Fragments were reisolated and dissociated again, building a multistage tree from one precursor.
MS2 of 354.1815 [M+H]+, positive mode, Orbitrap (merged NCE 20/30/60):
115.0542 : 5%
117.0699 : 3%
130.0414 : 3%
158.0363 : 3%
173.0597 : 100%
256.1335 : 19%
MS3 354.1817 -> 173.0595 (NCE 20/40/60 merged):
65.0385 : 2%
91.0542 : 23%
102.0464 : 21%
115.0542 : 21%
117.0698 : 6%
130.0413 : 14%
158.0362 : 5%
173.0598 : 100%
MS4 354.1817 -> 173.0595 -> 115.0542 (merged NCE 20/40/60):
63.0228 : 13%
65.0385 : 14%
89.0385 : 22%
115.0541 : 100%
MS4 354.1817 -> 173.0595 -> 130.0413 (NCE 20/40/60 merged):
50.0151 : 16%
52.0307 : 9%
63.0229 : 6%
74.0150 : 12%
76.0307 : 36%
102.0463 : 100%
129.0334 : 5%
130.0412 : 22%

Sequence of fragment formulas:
C20H24N3O3+ -(C9H15N3O)-> C11H9O2+ -(C2H2O2)-> C9H7+
C20H24N3O3+ -(C9H15N3O)-> C11H9O2+ -(C2H3O)-> C9H6O+
MolecularFormula: C20H23N3O3
Annotation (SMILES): CCc1ccc2occ(C(=O)N3CCCCC3c3noc(CC)n3)c2c1
